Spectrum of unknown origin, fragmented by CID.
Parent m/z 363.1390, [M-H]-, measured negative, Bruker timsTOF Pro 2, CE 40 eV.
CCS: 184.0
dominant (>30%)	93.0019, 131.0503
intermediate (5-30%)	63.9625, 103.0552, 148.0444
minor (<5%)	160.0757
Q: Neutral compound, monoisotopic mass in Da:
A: 364.1457
Q: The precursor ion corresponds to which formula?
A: C18H23N2O4S-
Q: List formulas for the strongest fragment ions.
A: 131.0503 C9H7O-; 93.0019 C2H5O2S-; 63.9625 O2S-
Q: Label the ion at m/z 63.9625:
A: O2S-
Q: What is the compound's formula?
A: C18H24N2O4S
Q: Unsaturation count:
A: 8
Q: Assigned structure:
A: CCS(=O)(=O)C1CCN(C(=O)NCc2oc3ccccc3c2C)CC1
